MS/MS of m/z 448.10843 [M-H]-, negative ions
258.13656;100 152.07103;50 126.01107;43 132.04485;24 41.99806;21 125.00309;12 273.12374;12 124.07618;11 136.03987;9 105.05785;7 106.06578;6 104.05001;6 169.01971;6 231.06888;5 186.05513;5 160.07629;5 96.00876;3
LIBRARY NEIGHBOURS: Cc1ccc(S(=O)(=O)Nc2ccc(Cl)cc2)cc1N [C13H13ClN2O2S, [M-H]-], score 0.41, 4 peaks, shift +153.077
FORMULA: C21H24ClN3O4S
FRAGMENTS: 152.07103 C8H10NO2-; 132.04485 C8H6NO-; 126.01107 C6H5ClN-
DIAGNOSTIC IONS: 41.99806 = cyanate
SMILES: CCC1CC(C(=O)Nc2ccc(C)c(S(=O)(=O)Nc3ccc(Cl)cc3)c2)CC(=O)N1
INSTRUMENT: Orbitrap ID-X
COLLISION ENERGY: 60% (normalized)
